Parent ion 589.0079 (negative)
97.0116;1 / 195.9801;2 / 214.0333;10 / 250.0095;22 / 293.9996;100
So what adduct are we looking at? [2M-H]-. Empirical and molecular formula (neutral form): C13H10ClNO3S. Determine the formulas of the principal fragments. 293.9996 C13H9ClNO3S-, 250.0095 C12H9ClNOS-, 214.0333 C12H8NOS-. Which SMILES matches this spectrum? O=C(Cc1cccs1)Nc1cc(Cl)cc(C(=O)O)c1. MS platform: Bruker timsTOF Pro 2. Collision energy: stepped 20/40/60 eV. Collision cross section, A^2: 238.0.
